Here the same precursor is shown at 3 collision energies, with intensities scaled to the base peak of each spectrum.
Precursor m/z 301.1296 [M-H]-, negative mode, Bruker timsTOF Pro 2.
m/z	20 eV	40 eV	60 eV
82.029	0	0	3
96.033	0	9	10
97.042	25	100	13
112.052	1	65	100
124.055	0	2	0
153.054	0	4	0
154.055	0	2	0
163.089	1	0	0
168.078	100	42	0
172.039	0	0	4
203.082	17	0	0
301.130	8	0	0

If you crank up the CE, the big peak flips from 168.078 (C7H10N3O2-) to 112.052 (C4H6N3O-).
Note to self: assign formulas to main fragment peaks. 203.082 C11H11N2O2-, 168.078 C7H10N3O2-, 112.052 C4H6N3O-, 97.042 C4H5N2O-, 96.033 C4H4N2O-. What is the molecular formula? C15H18N4O3. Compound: 2-amino-N-methyl-N-{[(5-methyl-1,2-oxazol-3-yl)carbamoyl]methyl}-2-phenylacetamide. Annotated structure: Cc1cc(NC(=O)CN(C)C(=O)C(N)c2ccccc2)no1.
